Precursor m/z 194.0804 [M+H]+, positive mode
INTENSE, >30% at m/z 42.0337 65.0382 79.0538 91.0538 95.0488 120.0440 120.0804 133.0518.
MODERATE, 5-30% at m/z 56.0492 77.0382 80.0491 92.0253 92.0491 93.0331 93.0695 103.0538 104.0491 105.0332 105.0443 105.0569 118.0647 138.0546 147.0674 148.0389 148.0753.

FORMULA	C10H11NO3
FRAGMENTS	120.0804 C8H10N+; 95.0488 C6H7O+; 65.0382 C5H5+
DIAGNOSTIC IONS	105.0332 = benzoyl
RDBE	6
SMILES	CN1CCOc2c(C(=O)O)cccc21
INSTRUMENT	Orbitrap ID-X
COLLISION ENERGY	NCE 60
